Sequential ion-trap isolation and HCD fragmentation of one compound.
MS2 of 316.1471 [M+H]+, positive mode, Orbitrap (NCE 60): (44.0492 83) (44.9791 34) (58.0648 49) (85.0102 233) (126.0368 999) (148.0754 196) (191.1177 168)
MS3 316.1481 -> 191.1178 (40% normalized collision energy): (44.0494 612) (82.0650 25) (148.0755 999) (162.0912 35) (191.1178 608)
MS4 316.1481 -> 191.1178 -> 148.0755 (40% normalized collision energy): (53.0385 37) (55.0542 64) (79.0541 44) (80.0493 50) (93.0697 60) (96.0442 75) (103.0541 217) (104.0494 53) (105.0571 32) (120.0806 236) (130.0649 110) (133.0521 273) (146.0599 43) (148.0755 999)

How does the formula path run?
C17H22N3OS+ -(C6H7NS)-> C11H15N2O+ -(C2H5N)-> C9H10NO+
Formula	C17H21N3OS
Smiles	Cc1nc(C)c(CN2CC3CC(C2)c2cccc(=O)n2C3)s1
